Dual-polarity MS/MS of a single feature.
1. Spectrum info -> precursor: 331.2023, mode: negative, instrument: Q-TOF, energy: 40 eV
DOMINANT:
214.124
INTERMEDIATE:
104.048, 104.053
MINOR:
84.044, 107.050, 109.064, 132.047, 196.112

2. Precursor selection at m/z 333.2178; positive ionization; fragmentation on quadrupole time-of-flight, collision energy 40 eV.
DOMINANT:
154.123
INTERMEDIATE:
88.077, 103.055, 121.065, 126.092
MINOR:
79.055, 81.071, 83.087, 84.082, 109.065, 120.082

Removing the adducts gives 332.2096 from 331.2023 as [M-H]-, 332.2105 from 333.2178 as [M+H]+.
Formula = C19H28N2O3
Fragments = from the [M+H]+ precursor, 154.123 C9H16NO+; 126.092 C7H12NO+; 121.065 C8H9O+; 103.055 C8H7+; 88.077 C4H10NO+
Smiles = O=C(CC1(N2CCOCC2)CCCC1)NC(CO)c1ccccc1
